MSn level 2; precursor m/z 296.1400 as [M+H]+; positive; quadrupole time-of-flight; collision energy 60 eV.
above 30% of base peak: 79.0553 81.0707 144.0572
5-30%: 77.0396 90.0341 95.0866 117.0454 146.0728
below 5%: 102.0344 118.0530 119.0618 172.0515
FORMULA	C17H17N3O2
GROUPS	amide; lactam; nitrile; benzene ring
SMILES	C1(=O)CN(C(=O)CC2CCC3CC23)c2cc(C#N)ccc2N1
